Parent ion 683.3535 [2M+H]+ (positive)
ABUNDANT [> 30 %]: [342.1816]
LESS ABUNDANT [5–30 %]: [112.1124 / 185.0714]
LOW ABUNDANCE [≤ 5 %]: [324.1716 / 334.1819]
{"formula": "C19H23N3O3", "precursor_ion": "C38H47N6O6+", "fragments": "342.1816 C19H24N3O3+, 185.0714 C11H9N2O+, 112.1124 C7H14N+", "smiles": "c1ccc(-n2cc(C(=O)N(C)C3(C(=O)O)CCCCC3)c(C)n2)cc1", "instrument": "Bruker timsTOF Pro 2", "collision_energy": "20 eV", "ccs": "257.9"}
